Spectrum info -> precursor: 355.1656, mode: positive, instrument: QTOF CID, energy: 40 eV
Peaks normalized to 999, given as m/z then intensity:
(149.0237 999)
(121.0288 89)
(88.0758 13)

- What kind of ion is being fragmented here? [M+H]+
- Give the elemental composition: C20H22N2O4
- Inferred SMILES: O=C(O)c1cccc(C(=O)NCC(c2ccccc2)N2CCOCC2)c1
